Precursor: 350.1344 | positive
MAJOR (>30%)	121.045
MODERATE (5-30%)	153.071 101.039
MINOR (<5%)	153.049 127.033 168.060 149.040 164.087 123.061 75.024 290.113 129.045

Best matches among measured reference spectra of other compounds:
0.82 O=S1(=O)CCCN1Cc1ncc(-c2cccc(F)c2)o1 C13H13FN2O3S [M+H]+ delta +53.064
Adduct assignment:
[M+H]+
MONOISOTOPIC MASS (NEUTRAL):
349.1260
Give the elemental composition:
C17H20FN3O2S
Annotated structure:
COC(C)(C(=O)N1CCN(c2nccs2)CC1)c1ccccc1F
MS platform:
Bruker timsTOF Pro 2
Collision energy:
40 eV
Collision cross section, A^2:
178.7
